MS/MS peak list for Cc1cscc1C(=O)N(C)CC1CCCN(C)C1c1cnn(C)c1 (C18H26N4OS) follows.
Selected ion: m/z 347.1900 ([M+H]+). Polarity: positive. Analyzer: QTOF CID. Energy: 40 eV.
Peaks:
above 30% of base peak: 95.0607 [C5H7N2+] 125.0060 [C6H5OS+] 135.0922 [C8H11N2+]
5-30%: 96.0811 [C6H10N+] 108.0811 [C7H10N+] 110.0967 [C7H12N+] 149.1076 [C9H13N2+] 161.1079 [C10H13N2+] 192.1503 [C11H18N3+]
below 5%: 79.0541 [C6H7+] 93.0447 [C5H5N2+] 94.0657 [C6H8N+] 97.0109 [C5H5S+] 107.0728 [C7H9N+] 111.0263 120.0684 [C7H8N2+] 163.1227 [C10H15N2+] 288.1529 [C16H22N3S+]
